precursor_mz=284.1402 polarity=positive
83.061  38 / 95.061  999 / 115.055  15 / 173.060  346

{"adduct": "[M+H]+", "formula": "C16H17N3O2", "groups": "amide; benzene ring; furan; pyrazole", "smiles": "CCc1ccc2occ(C(=O)NCc3ccnn3C)c2c1", "instrument": "Bruker timsTOF Pro 2", "collision_energy": "40 eV", "ccs": "175.4"}
